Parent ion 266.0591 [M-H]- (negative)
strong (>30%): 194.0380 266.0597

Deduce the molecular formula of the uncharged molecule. C13H14ClNO3
Write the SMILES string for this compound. O=C(O)CCNC(=O)C1CC1c1ccccc1Cl
Instrument: Bruker timsTOF Pro 2
Which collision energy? 20 eV
Collision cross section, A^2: 172.7
